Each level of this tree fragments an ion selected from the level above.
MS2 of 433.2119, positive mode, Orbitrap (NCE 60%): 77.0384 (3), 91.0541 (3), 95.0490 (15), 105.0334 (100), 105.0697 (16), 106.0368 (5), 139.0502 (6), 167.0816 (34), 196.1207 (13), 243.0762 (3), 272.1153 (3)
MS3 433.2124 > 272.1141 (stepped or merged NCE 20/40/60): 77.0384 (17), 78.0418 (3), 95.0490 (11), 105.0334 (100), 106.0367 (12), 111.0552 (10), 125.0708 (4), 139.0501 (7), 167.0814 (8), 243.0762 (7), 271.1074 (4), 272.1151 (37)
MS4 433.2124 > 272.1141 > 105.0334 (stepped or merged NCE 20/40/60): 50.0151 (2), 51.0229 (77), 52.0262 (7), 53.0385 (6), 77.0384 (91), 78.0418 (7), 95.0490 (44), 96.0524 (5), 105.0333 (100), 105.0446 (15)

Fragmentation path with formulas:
C26H29N2O4+ -(C11H13O)-> C15H16N2O3+ -(C8H11N2O2)-> C7H5O+
adduct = [M+H]+
formula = C26H28N2O4
smiles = CCOc1cc(NC(=O)c2ccccc2)c(OCC)cc1NC(=O)CCc1ccccc1
